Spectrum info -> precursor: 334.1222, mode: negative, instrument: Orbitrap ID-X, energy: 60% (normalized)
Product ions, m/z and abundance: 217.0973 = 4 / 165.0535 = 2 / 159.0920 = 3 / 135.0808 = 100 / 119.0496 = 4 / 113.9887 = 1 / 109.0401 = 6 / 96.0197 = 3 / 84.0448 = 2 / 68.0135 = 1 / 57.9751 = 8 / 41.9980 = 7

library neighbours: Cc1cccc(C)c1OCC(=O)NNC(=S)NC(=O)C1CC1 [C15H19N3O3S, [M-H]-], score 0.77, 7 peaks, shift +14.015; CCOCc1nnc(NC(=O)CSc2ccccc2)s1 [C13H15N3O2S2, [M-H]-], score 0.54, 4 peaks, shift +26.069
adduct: [M-H]-
neutral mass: 335.1304
candidate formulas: C11H22ClN7OS (-0.1 ppm), C13H19F2N3O5 (+0.6 ppm), C16H21N3O3S (-2.6 ppm), C8H23ClFN7O2S (-3.5 ppm); 31 CHNOPSFCl formulas within 5 ppm
formula: C16H21N3O3S
fragments: 135.0808 C9H11O-, 119.0496 C8H7O-, 57.9751 CNS-, 41.9980 CNO-
diagnostic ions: 41.9980 = cyanate
rdbe: 8
groups: amide, benzene ring
smiles: CC(C)c1ccc(OCC(=O)NNC(=S)NC(=O)C2CC2)cc1
